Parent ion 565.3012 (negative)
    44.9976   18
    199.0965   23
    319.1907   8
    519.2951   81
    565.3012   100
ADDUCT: [M+HCOO]-
NEUTRAL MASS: 520.3036
FORMULA: C29H44O8
NP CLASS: Terpenoids; Steroids
GROUPS: lactone, ketone, alcohol, steroid-type tetracycle
SMILES: CC1OC(=O)C(C)C1CC(O)C(C)(O)C1CCC2(O)C3=CC(=O)C4CC(O)C(O)CC4(C)C3CCC12C
NAME: Cyasterone
REPORTED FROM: Ajuga reptans, Ajuga turkestanica, Cyathula officinalis and others
INSTRUMENT: Orbitrap ID-X
COLLISION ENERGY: 20% (normalized)
